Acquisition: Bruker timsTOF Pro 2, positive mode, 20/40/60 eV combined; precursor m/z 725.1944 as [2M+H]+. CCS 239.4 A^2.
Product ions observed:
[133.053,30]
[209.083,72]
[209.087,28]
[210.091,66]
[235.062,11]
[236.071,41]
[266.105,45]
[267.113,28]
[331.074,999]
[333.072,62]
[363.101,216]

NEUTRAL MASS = 362.0936
FORMULA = C17H18N2O5S
FRAGMENTS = 363.101 C17H19N2O5S+
GROUPS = ester, amide, methoxy, aniline nitrogen, sulfonamide, benzene ring
SMILES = CNC(=O)c1ccc(S(=O)(=O)Nc2cccc(C)c2C(=O)OC)cc1
NAME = methyl 2-methyl-6-[4-(methylcarbamoyl)benzenesulfonamido]benzoate
